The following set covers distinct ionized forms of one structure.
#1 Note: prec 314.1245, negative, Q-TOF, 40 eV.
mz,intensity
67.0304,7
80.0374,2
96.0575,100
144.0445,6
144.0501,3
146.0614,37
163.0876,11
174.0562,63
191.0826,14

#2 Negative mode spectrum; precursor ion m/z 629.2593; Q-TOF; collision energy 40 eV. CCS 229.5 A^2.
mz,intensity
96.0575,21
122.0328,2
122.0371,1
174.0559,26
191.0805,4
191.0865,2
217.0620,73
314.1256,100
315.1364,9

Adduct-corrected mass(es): 315.1318 from 314.1245 as [M-H]-; 315.1333 from 629.2593 as [2M-H]-.
- Based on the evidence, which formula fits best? C15H17N5O3
- Fragment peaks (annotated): from the [2M-H]- precursor, 314.1256 C15H16N5O3-, 217.0620 C11H9N2O3-, 174.0559 C10H8NO2-, 96.0575 C4H6N3-
- Give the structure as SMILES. CC(NC(=O)NCc1cc[nH]n1)c1ccc2c(c1)NC(=O)CO2
- Identified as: 1-[1-(3-oxo-3,4-dihydro-2H-1,4-benzoxazin-6-yl)ethyl]-3-[(1H-pyrazol-3-yl)methyl]urea
